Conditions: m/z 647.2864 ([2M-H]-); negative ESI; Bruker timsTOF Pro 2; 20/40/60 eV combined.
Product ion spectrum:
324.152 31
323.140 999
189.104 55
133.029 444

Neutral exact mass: 324.1474. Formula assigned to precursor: C38H39N4O6-. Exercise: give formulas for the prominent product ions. 323.140 C19H19N2O3-, 189.104 C11H13N2O-, 133.029 C8H5O2-. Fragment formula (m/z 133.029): C8H5O2-. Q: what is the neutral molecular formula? C19H20N2O3. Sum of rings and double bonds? 11. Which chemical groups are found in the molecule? amide; lactam; phenol; benzene ring; piperazine. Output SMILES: Cc1ccccc1C1C(=O)NCCN1C(=O)Cc1cccc(O)c1.
